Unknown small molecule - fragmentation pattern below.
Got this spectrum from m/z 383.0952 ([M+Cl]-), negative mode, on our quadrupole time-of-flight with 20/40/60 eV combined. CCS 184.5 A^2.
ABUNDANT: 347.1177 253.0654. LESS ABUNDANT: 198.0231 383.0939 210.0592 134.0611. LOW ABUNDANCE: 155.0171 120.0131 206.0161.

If [M+Cl]- is correct, the neutral compound is 383.0952 - 34.9694 = 348.1258 Da.
Formula: C16H20N4O3S, +0.5 ppm, RDBE 9 (one of 85 candidates at 10 ppm).
Fragment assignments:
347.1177 C16H19N4O3S-, loss of hydrogen chloride (ClH)
253.0654 C11H13N2O3S-, loss of C5H7ClN2
210.0592 C10H12NO2S-, loss of C6H8ClN3O
198.0231 C8H8NO3S-, loss of C8H12ClN3
134.0611 C8H8NO-, loss of C8H12ClN3O2S
Which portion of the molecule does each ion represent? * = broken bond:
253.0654 *NC(=O)c1cc(S(=O)(=O)NC2CC2)ccc1C
210.0592 *c1cc(S(=O)(=O)NC2CC2)ccc1C
134.0611 *NC(=O)c1cc(*)ccc1C
Answer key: 5-(cyclopropylsulfamoyl)-N-[(1R)-1-(1H-imidazol-2-yl)ethyl]-2-methylbenzamide (C16H20N4O3S); SMILES c1(C(C)NC(=O)c2cc(S(=O)(=O)NC3CC3)ccc2C)ncc[nH]1
Why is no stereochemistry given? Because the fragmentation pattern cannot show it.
